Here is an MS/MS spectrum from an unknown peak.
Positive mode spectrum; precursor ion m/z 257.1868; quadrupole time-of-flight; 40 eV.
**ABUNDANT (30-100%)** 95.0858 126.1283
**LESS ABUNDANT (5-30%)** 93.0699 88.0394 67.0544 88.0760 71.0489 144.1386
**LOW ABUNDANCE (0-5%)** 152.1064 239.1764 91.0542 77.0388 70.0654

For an [M+H]+ ion, the uncharged species has mass 257.1868 - 1.0073 = 256.1795 Da.
Accurate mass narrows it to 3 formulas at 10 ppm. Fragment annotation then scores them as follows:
C13H24N2O3 +3.2 ppm, 97%
C11H21FN6 -6.4 ppm, 93%
C13H24F4 -7.4 ppm, 0%
For C13H24N2O3, m/z 88.0394 corresponds to C3H6NO2+; C11H21FN6 offers no such fragment.
The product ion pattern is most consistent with C13H24N2O3 (mass error +3.2 ppm, RDBE 3).
Candidate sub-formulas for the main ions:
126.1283 C8H16N+, loss of C5H9NO3
95.0858 C7H11+, loss of C6H14N2O3
93.0699 C7H9+, loss of C6H16N2O3
88.0394 C3H6NO2+, loss of C10H19NO
67.0544 C5H7+, loss of C8H18N2O3
These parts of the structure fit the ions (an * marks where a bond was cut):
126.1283 *C1CCCCC1CN(*)C
95.0858 *CC1CCCCC1*
93.0699 *CC1CCCCC1*
Assigned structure CN(CC1CCCCC1O)C(=O)NC1CCOC1; molecular formula C13H24N2O3.
